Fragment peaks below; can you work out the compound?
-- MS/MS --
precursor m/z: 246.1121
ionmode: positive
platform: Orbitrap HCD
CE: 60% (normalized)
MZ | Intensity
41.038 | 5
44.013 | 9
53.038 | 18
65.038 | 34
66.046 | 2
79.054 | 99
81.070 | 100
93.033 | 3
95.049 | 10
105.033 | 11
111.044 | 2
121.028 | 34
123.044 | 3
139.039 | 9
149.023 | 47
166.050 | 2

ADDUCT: [M+H]+
FRAGMENTS: 149.023 C8H5O3+, 121.028 C7H5O2+, 81.070 C6H9+, 79.054 C6H7+, 65.038 C5H5+
DIAGNOSTIC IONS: 105.033 = benzoyl
FORMULA: C14H15NO3
RDBE: 8
NAME: 3-[(cyclohex-3-en-1-yl)carbamoyl]benzoic acid
SMILES: O=C(O)c1cccc(C(=O)NC2CC=CCC2)c1
